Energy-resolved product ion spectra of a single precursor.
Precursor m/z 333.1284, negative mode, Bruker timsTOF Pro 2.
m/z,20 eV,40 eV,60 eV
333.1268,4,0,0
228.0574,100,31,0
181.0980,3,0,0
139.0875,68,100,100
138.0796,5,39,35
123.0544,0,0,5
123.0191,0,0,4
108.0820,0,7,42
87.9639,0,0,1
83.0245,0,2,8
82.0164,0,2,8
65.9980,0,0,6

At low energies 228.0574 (C9H12N2O3S-) dominates the spectrum; 139.0875 (C7H11N2O-) does so at high energies.
{"adduct": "[M-H]-", "fragments": "228.0574 C9H12N2O3S-; 139.0875 C7H11N2O-; 138.0796 C7H10N2O-; 108.0820 C7H10N-", "formula": "C17H22N2O3S", "name": "N-(3-tert-butyl-1,2-oxazol-5-yl)-2-[(4-methylphenyl)methanesulfinyl]acetamide", "smiles": "c1cc(C)ccc1CS(=O)CC(=O)Nc1cc(C(C)(C)C)no1"}
